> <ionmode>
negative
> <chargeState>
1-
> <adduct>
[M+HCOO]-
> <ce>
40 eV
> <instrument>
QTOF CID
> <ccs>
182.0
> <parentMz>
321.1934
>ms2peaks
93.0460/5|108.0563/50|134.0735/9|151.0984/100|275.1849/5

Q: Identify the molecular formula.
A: C15H24N4O
Q: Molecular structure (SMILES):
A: Cc1ccc(NCCNC(=O)CCC2CCCC2)nn1
